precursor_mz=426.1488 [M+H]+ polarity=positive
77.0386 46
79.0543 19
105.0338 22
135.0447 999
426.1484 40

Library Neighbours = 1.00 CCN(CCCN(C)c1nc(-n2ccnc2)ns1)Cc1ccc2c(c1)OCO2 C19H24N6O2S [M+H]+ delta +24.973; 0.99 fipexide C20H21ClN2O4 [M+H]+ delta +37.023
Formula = C22H23N3O4S
Fragments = 135.0447 C8H7O2+; 77.0386 C6H5+
Diagnostic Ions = 135.0447 = methylenedioxybenzyl or methoxybenzoyl; 77.0386 = phenyl
Rdbe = 13
Groups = amide, benzene ring, thiophene, pyrimidine
Name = N-[(1,3-dioxaindan-5-yl)methyl]-N-cyclohexyl-2-{4-oxo-3H,4H-thieno[2,3-d]pyrimidin-3-yl}acetamide
Smiles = O=C(Cn1cnc2sccc2c1=O)N(Cc1ccc2c(c1)OCO2)C1CCCCC1
Instrument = Bruker timsTOF Pro 2
Collision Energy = 20/40/60 eV combined
Ccs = 205.6
